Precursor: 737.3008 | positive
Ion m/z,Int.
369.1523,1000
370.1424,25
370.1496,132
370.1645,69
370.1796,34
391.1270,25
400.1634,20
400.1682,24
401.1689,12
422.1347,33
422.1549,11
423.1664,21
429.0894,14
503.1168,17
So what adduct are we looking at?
[2M+H]+
Enter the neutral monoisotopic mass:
368.1460
Chemical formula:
C17H19F3N4O2
What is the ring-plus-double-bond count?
9
Which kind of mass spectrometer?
Bruker timsTOF Pro 2
Collision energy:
20 eV
CCS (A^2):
252.7
